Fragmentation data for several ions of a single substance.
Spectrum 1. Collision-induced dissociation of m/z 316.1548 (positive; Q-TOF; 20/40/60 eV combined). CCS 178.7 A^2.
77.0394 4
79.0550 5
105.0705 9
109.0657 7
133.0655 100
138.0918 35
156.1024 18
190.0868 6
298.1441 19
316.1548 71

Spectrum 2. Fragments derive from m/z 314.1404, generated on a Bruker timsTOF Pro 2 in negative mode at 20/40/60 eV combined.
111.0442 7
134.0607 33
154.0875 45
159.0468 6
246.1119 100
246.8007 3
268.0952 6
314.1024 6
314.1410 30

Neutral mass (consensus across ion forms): 315.1475 from 316.1548 as [M+H]+, 315.1477 from 314.1404 as [M-H]-
{"formula": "C18H21NO4", "fragments": "from the [M-H]- precursor, 246.1119 C14H16NO3-, 159.0468 C10H7O2-, 154.0875 C8H12NO2-, 134.0607 C8H8NO-, 111.0442 C6H7O2-", "smiles": "O=C(O)C1CC12CCN(C(=O)Cc1ccc3c(c1)CCO3)CC2"}
